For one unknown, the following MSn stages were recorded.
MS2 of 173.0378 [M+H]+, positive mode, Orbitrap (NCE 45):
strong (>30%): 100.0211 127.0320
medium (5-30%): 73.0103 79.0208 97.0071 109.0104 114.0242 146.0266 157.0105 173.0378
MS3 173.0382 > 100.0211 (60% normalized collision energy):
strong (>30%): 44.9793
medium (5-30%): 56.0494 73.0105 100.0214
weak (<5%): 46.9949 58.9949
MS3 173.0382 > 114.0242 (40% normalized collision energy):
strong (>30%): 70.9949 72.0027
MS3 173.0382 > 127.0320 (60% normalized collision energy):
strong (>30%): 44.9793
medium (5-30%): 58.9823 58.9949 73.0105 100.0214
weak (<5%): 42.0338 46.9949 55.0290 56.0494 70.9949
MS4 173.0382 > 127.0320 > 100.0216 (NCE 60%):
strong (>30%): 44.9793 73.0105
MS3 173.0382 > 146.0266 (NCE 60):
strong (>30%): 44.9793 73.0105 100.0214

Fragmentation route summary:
C6H9N2O2S+ -(C2H3NO2)-> C4H6NS+
C6H9N2O2S+ -(C2H3O2)-> C4H6N2S+
C6H9N2O2S+ -(CH2O2)-> C5H7N2S+ -(CHN)-> C4H6NS+
C6H9N2O2S+ -(CHN)-> C5H8NO2S+
1. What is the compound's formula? C6H8N2O2S
2. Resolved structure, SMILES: Cc1csc(NCC(=O)O)n1
